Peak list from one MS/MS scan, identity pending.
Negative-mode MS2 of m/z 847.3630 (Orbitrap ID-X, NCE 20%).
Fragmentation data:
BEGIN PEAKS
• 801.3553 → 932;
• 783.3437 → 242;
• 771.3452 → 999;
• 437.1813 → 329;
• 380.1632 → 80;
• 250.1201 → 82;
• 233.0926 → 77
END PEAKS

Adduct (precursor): [M+HCOO]-
Empirical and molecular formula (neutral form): C40H50N8O10
Top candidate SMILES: c1(CC(NC(=O)CNC(=O)C(Cc2ccccc2)NC(=O)C(C)NC(=O)C(N)Cc2ccc(O)cc2)C(=O)N2CCCC2C(=O)NC(CO)C(N)=O)ccc(O)cc1
Q: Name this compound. Dermorphin
